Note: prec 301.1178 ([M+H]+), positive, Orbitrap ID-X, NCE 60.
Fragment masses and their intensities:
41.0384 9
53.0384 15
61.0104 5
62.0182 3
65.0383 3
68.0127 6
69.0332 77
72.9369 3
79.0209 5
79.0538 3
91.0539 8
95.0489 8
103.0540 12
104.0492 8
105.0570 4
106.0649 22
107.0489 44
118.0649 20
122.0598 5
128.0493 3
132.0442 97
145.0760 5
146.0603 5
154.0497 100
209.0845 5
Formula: C16H16N2O4
Groups: carboxylic acid; amide; benzene ring
Smiles: o1nc(C(=O)Nc2ccc(CCC(=O)O)cc2)cc1C1CC1
